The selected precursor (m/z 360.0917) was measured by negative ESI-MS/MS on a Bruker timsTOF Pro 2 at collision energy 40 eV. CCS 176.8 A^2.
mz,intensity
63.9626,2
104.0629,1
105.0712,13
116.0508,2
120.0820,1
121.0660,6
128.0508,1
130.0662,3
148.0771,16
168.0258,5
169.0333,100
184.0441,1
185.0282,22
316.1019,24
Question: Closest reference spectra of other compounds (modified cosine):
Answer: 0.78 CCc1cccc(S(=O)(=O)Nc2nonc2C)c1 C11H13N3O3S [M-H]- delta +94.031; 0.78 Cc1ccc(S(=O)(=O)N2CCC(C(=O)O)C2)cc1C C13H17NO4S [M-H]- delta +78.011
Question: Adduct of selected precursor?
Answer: [M-H]-
Question: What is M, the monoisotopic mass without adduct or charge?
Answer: 361.0984
Question: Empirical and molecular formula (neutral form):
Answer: C18H19NO5S
Question: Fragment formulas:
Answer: 316.1019 C17H18NO3S-; 185.0282 C8H9O3S-; 169.0333 C8H9O2S-; 148.0771 C9H10NO-; 105.0712 C8H9-
Question: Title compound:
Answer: 5-[(3-hydroxy-1,2,3,4-tetrahydroquinolin-1-yl)sulfonyl]-2,3-dimethylbenzoic acid
Question: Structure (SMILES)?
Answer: Cc1cc(S(=O)(=O)N2CC(O)Cc3ccccc32)cc(C(=O)O)c1C
